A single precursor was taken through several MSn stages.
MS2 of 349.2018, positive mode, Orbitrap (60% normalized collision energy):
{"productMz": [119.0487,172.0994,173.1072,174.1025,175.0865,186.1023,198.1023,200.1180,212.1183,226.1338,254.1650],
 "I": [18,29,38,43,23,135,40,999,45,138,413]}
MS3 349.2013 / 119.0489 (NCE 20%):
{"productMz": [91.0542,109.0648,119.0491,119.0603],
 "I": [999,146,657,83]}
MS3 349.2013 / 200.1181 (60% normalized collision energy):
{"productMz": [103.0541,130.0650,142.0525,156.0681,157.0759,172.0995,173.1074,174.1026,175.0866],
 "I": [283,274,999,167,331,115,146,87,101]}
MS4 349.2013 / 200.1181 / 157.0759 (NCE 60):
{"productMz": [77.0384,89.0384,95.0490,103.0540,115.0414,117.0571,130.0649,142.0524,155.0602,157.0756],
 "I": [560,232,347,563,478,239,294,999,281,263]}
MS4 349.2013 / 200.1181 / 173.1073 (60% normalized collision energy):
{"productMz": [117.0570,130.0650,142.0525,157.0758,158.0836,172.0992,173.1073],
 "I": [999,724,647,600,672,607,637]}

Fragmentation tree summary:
C21H25N4O+, minus C13H18N4 gives C8H7O+
C21H25N4O+, minus C9H11NO gives C12H14N3+, minus C2H5N gives C10H9N2+
C21H25N4O+, minus C9H11NO gives C12H14N3+, minus CHN gives C11H13N2+
{"adduct": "[M+H]+", "formula": "C21H24N4O", "smiles": "Cc1cc(C)c2ccc(N3CCCC(COc4ccncc4)C3)nc2n1"}
